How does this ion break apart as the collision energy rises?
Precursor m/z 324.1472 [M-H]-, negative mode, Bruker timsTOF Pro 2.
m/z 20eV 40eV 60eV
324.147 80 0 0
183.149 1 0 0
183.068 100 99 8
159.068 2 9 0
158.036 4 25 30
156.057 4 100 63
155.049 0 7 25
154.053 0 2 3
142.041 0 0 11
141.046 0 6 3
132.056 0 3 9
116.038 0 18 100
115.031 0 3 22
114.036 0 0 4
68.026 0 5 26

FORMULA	C17H19N5O2
SMILES	CCC(CC)c1cc(C(=O)Nc2cccc(-n3cnnc3)c2)on1
NAME	3-(pentan-3-yl)-N-[3-(4H-1,2,4-triazol-4-yl)phenyl]-1,2-oxazole-5-carboxamide
